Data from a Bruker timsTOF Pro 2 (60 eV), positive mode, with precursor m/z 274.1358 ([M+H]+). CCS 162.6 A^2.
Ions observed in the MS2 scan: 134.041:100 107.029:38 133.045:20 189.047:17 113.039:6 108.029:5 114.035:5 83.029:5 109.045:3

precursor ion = C15H17FN3O+
formula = C15H16FN3O
groups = amide; benzene ring; pyrazole; aryl fluoride
smiles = CC1(C)CN(C(=O)c2cc(-c3ccccc3F)n[nH]2)C1
